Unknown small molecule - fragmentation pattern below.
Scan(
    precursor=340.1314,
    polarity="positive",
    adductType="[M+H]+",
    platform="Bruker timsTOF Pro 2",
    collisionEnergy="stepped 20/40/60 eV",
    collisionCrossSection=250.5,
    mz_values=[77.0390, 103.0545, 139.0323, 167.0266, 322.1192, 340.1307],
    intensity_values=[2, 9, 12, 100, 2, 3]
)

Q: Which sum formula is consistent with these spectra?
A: C17H22ClNO4
Q: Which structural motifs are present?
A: carboxylic acid; amide; benzene ring; aryl chloride
Q: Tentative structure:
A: Cc1cc(Cl)c(C(=O)N(CCC(=O)O)C2CCOCC2)cc1C
